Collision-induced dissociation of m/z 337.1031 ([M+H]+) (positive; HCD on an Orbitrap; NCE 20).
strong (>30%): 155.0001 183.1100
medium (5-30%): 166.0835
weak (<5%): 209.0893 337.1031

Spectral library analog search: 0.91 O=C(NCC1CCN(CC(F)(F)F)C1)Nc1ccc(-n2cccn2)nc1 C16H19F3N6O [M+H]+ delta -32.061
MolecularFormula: C13H16ClF3N4O
Write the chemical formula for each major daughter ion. 183.1100 C7H14F3N2+, 166.0835 C7H11F3N+, 155.0001 C6H4ClN2O+
Structure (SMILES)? N(C(=O)NCC1CCN(CC(F)(F)F)C1)c1cncc(Cl)c1
